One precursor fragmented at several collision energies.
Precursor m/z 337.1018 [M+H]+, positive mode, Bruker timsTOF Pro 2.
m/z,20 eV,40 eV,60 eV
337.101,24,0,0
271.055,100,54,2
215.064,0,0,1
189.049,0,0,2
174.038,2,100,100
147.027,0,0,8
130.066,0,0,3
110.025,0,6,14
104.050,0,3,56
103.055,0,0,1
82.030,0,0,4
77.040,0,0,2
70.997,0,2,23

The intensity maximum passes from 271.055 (C14H11N2O2S+) at low energy to 174.038 (C10H8NS+) at high energy.
- Deduce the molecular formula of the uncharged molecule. C19H16N2O2S
- What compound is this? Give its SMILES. O=C1C2C3C=CC(C3)C2C(=O)N1Cc1csc(-c2ccccc2)n1
- Best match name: (1R,2R,6S,7S)-4-[(2-phenyl-1,3-thiazol-4-yl)methyl]-4-azatricyclo[5.2.1.0,2,6]dec-8-ene-3,5-dione
